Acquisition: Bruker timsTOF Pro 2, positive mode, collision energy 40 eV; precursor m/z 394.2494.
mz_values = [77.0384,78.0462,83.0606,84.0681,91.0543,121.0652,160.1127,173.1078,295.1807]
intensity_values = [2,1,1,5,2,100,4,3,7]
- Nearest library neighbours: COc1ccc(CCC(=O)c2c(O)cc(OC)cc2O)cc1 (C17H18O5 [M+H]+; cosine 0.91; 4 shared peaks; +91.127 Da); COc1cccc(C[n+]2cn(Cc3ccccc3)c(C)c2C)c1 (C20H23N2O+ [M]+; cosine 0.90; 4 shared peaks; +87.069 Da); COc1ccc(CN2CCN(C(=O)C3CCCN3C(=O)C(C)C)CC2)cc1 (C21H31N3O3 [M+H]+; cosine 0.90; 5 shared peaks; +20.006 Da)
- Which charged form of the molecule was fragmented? [M+H]+
- Candidate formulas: C19H34F3N3S (-1.1 ppm), C24H31N3O2 (+1.3 ppm), C14H29F2N9O2 (+2.3 ppm), C18H36ClN3O4 (+6.8 ppm); 35 CHNOPSFCl formulas within 10 ppm
- Which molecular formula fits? C24H31N3O2
- Fragmentation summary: 295.1807 C19H23N2O+; 160.1127 C11H14N+; 121.0652 C8H9O+; 84.0681 C4H8N2+
- rdbe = 11
- Candidate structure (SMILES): COc1ccc(CN2CCN(C(C(=O)N3CCCC3)c3ccccc3)CC2)cc1
